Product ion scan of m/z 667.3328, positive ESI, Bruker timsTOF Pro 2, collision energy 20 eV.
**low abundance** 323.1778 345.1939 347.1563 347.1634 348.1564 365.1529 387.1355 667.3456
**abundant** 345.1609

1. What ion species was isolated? [2M+Na]+
2. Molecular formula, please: C17H26N2O2S
3. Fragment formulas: 345.1609 C17H26N2NaO2S+
